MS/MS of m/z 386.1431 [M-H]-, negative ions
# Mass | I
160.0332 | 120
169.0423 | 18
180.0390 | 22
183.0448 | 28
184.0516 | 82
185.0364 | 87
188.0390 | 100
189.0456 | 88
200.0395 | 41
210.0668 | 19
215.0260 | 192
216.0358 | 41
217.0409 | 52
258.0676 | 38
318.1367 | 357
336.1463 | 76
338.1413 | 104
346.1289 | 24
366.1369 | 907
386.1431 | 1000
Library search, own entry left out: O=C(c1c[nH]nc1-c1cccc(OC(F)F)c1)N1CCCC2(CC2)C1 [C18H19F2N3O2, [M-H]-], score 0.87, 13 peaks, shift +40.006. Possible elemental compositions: C19H19F2N5O2 (-0.8 ppm), C18H23F2NO6 (+2.7 ppm), C12H22N9O4P (-7.4 ppm); 92 CHNOPSFCl formulas within 10 ppm. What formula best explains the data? C19H19F2N5O2. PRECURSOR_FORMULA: C19H18F2N5O2-. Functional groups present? amide; benzene ring; pyrrolidine; pyrazole. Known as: 4-(1-{3-[3-(difluoromethoxy)phenyl]-1H-pyrazole-4-carbonyl}pyrrolidin-3-yl)-1-methyl-1H-pyrazole. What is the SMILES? Cn1cc(C2CCN(C(=O)c3c[nH]nc3-c3cccc(OC(F)F)c3)C2)cn1. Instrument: Bruker timsTOF Pro 2. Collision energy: 40 eV. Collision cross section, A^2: 198.2.
